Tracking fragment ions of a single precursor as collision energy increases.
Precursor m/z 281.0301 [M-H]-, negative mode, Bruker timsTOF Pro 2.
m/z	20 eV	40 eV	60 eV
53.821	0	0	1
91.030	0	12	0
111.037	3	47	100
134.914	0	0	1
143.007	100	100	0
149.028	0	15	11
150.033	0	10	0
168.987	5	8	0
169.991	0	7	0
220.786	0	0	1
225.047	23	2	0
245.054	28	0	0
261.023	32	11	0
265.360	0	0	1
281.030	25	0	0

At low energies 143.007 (C7H5ClF-) dominates the spectrum; 111.037 (C5H4FN2-) does so at high energies.
1. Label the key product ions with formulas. 261.023 C13H7ClFN2O-, 245.054 C13H7F2N2O-, 225.047 C13H6FN2O-, 143.007 C7H5ClF-, 111.037 C5H4FN2-, 91.030 C5H3N2-
2. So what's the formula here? C13H9ClF2N2O
3. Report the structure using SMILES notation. O=C(Cc1ccc(F)cc1Cl)Nc1ccncc1F
4. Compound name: 2-(2-chloro-4-fluorophenyl)-N-(3-fluoropyridin-4-yl)acetamide
